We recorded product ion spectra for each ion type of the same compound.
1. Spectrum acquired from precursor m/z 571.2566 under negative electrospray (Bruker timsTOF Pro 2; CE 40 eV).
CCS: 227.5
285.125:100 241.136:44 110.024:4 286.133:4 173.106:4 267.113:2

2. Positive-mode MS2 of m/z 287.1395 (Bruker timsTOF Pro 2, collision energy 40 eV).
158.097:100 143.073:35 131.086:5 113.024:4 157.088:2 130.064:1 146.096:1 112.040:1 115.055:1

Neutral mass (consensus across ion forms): 286.1319 from 571.2566 as [2M-H]-, 286.1322 from 287.1395 as [M+H]+
formula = C16H18N2O3
fragments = from the [2M-H]- precursor, 285.125 C16H17N2O3-; 241.136 C15H17N2O-; 173.106 C11H13N2-; 110.024 C5H4NO2-
smiles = Cc1cccc2[nH]cc(CCNC(=O)C3CC3C(=O)O)c12
